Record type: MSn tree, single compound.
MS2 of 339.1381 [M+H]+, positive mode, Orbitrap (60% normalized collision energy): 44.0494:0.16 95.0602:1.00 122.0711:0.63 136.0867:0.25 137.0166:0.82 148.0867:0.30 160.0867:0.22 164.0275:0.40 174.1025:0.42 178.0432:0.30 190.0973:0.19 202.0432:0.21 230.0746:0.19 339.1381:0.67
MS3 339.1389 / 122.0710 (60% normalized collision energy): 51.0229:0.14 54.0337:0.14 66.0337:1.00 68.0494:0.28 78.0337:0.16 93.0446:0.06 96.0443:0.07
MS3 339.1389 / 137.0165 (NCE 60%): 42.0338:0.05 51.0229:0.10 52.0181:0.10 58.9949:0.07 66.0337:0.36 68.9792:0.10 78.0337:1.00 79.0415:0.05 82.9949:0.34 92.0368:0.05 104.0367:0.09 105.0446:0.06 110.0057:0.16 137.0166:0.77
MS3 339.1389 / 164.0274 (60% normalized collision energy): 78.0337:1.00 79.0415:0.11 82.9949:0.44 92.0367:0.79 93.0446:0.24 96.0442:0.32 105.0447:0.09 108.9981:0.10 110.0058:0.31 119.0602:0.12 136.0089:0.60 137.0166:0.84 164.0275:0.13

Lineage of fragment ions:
C17H19N6S+, minus C11H11N3S gives C6H8N3+
C17H19N6S+, minus C11H14N4 gives C6H5N2S+
C17H19N6S+, minus C10H13N3 gives C7H6N3S+
What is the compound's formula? C17H18N6S
Please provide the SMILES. Cc1cncnc1N1CC2CN(c3nc4cnccc4s3)CC2C1
